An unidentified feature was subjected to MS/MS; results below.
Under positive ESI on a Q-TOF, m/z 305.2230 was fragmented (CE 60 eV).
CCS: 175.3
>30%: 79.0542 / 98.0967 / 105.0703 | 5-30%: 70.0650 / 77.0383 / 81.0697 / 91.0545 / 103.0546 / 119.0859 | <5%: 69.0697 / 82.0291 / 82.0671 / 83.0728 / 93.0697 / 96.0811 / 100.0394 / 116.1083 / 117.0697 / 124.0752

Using [M+H]+, the arithmetic 305.2230 - 1.0073 gives 304.2157 Da for M.
Within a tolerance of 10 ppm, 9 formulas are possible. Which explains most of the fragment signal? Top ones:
C18H28N2O2 +2.1 ppm, 83%
C11H25FN8O +7.2 ppm, 43%
C13H26F2N6 -9.8 ppm, 42%
C18H28N2O2 was retained as the molecular formula: +2.1 ppm, RDBE 6, best fragment agreement.
Peak-by-peak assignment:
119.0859 C9H11+, loss of C9H18N2O2
117.0697 C9H9+, loss of C9H20N2O2
98.0967 C6H12N+, loss of C12H17NO2
91.0545 C7H7+, loss of C11H22N2O2
81.0697 C6H9+, loss of C12H20N2O2
79.0542 C6H7+, loss of C12H22N2O2
77.0383 C6H5+, loss of C12H24N2O2; phenyl
70.0650 C4H8N+, loss of C14H21NO2
69.0697 C5H9+, loss of C13H20N2O2
Putative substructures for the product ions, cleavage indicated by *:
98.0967 *C1CCN(*)C(C)C1
91.0545 *c1cccc(C)c1
79.0542 *c1cccc(*)c1
77.0383 *c1cccc(*)c1
All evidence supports C18H28N2O2 with the connectivity Cc1cccc(C(C)(C)CNC(=O)N2CCC(O)CC2C)c1.
